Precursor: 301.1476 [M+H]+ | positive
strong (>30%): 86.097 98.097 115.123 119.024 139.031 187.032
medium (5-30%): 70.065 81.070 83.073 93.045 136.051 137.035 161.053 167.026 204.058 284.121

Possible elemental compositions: C12H25FO5S (-1.2 ppm), C13H18F2N4O2 (+1.8 ppm), C17H26Cl2 (-2.8 ppm), C8H19ClF2N8 (+4.7 ppm); 28 CHNOPSFCl formulas within 10 ppm
So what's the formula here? C13H18F2N4O2
Note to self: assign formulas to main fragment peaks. 119.024 C6H3N2O+; 98.097 C6H12N+; 86.097 C5H12N+
Elucidated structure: CC1(C)NCCC1NC(=O)Nc1ccc(OC(F)F)nc1
MS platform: Bruker timsTOF Pro 2
CE: 40 eV
CCS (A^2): 173.4
